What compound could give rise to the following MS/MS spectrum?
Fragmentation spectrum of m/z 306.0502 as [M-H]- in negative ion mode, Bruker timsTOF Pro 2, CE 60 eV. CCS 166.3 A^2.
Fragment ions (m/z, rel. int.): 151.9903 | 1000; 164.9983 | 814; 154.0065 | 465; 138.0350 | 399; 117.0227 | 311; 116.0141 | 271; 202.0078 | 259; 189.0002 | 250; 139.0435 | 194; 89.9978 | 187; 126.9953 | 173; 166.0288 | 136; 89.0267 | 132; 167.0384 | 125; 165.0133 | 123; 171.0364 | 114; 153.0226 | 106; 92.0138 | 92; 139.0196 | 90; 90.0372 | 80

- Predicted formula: C13H13ClF3NO2
- Translate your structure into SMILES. COc1cc(Cl)ccc1CNC(=O)C1CC1C(F)(F)F
